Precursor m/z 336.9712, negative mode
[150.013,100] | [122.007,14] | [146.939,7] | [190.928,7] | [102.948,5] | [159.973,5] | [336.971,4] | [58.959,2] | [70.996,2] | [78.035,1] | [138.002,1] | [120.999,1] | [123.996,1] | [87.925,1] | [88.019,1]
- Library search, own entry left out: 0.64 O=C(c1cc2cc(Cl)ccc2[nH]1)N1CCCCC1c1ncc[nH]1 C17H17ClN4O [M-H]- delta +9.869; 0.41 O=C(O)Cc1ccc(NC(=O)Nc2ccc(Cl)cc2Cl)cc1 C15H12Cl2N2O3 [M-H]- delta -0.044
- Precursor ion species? [M-H]-
- Formulas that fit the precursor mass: C13HF3N2O6 (-0.6 ppm), C7H2F4N8S2 (+1.4 ppm), C13H8Cl2N4OS (-3.3 ppm), C7H7Cl2F3N4O4 (-3.5 ppm), C10H2F4N2O7 (-4.0 ppm); 52 CHNOPSFCl formulas within 5 ppm
- Which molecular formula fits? C13H8Cl2N4OS
- Assign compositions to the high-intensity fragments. 159.973 C6H4Cl2N-; 150.013 C6H4N3S-
- Elucidated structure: O=C(Nc1ccc(Cl)c(Cl)c1)Nc1ccc2nnsc2c1
- Compound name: BTdCPU
- Instrument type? Orbitrap ID-X
- CE: stepped or merged NCE 15/20/60
